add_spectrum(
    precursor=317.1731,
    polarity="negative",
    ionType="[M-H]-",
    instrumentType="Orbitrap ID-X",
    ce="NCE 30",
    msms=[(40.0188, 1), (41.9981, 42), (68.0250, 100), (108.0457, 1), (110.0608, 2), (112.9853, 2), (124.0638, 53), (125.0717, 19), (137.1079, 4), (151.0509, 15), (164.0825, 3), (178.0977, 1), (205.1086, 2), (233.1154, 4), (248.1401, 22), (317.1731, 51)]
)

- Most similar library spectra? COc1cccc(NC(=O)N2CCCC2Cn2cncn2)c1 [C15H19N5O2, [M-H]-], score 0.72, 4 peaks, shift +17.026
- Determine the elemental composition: C15H22N6O2
- What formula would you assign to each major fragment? 248.1401 C13H18N3O2-, 151.0509 C7H7N2O2-, 125.0717 C6H9N2O-, 68.0250 C2H2N3-, 41.9981 CNO-
- Functional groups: urea, piperidine
- Translate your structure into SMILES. C1(Cn2ccnn2)CCN(C(=O)Nc2cc(C(C)C)on2)CC1
